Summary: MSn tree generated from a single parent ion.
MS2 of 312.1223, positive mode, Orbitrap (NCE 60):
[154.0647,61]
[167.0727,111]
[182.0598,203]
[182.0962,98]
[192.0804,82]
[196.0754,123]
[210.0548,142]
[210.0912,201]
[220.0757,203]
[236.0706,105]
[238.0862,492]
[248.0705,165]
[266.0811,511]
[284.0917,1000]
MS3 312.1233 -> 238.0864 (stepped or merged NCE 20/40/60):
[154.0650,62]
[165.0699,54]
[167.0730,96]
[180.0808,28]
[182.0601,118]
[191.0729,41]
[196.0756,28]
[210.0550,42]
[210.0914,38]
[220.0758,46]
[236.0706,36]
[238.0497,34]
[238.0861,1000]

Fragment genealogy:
C18H18NO4+ -(C3H6O2)-> C15H12NO2+
1. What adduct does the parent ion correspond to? [M+H]+
2. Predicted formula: C18H17NO4
3. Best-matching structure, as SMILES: CCOC(=O)c1cc2c(n(-c3ccccc3)c1=O)CCCC2=O
